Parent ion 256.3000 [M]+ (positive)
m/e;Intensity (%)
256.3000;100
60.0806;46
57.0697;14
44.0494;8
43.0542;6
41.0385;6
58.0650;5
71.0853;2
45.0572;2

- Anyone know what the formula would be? C17H38N+
- Assign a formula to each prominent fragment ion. 60.0806 C3H10N+, 57.0697 C4H9+, 44.0494 C2H6N+
- Which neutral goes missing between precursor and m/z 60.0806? C14H28
- Which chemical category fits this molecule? Organonitrogen compounds / Quaternary ammonium salts
- Structure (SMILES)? C(CCCCCCCCCCCC)C[N+](C)(C)C
- Any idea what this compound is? Trimethyltetradecylammonium
- Instrument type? Orbitrap ID-X
- Energy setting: stepped or merged NCE 20/60
